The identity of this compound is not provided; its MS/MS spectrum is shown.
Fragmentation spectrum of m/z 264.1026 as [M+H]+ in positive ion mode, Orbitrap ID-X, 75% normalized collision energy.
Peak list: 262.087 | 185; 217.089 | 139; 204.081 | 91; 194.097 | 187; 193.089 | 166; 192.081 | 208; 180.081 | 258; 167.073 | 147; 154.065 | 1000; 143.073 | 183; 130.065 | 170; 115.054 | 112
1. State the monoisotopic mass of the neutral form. 263.0946
2. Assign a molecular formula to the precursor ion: C17H14NO2+
3. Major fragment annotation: 217.089 C16H11N+; 154.065 C11H8N+; 130.065 C9H8N+
4. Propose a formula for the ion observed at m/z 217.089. C16H11N+
5. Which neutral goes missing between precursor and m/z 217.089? CH3O2
6. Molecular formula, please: C17H13NO2
7. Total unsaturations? 12
8. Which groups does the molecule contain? phenol, benzene ring, pyridine
9. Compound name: RV01
10. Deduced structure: Oc1cc(O)cc(C=Cc2ccnc3ccccc23)c1
